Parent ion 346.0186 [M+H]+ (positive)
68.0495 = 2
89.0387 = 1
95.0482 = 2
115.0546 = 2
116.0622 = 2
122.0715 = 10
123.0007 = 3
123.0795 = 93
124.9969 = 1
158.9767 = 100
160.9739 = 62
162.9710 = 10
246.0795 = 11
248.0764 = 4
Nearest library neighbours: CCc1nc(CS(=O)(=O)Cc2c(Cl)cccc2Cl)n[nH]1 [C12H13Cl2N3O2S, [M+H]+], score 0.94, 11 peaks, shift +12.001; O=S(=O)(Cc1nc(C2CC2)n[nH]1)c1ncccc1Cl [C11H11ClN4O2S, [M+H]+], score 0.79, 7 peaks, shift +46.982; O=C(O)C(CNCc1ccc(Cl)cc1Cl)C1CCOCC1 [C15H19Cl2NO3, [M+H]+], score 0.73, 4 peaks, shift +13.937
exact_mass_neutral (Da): 345.0106
Candidate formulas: C10H7F4NO8 (+1.6 ppm), C13H13Cl2N3O2S (+2.2 ppm), C18H5FN3O2P (+2.8 ppm), C9H12ClNO11 (+4.2 ppm), C10H9FN5O4PS (+4.7 ppm); 115 CHNOPSFCl formulas within 10 ppm
Write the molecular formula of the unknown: C13H13Cl2N3O2S
Identify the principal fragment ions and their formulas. 158.9767 C7H5Cl2+, 122.0715 C6H8N3+
SMILES: O=S(=O)(Cc1nc(C2CC2)n[nH]1)Cc1c(Cl)cccc1Cl
Common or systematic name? 3-cyclopropyl-5-{[(2,6-dichlorophenyl)methanesulfonyl]methyl}-1H-1,2,4-triazole
Instrument: Bruker timsTOF Pro 2
CE: 40 eV
CCS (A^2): 173.6
